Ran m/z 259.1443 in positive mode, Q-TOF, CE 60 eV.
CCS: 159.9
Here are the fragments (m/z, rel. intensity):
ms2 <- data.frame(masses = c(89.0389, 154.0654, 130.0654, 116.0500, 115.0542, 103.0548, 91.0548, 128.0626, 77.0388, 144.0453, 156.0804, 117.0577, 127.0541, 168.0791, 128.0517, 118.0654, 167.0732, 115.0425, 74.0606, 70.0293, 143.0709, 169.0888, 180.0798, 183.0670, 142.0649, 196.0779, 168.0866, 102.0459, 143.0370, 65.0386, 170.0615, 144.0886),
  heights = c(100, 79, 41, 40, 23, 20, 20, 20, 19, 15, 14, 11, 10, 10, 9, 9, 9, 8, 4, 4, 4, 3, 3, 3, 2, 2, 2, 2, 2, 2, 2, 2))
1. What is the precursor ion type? [M+H]+
2. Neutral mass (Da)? 258.1368
3. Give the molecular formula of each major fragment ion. 154.0654 C11H8N+; 130.0654 C9H8N+; 128.0626 C10H8+; 116.0500 C8H6N+; 115.0542 C9H7+
4. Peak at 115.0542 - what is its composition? C9H7+
5. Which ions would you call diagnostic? 77.0388 = phenyl
6. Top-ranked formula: C15H18N2O2
7. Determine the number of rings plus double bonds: 8
8. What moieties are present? amide; alcohol; benzene ring; indole
9. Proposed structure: O=C(NCCO)c1cc2ccccc2n1CC1CC1
